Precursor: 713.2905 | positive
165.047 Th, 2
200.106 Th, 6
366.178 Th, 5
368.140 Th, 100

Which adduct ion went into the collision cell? [2M+Na]+
Neutral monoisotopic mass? 345.1511
Top-ranked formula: C18H23N3O2S
Can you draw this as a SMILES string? COc1ccccc1C1(CNC(=O)NC(C)c2nc(C)cs2)CC1
Which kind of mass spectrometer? Bruker timsTOF Pro 2
Energy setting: stepped 20/40/60 eV
Collision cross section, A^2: 260.5
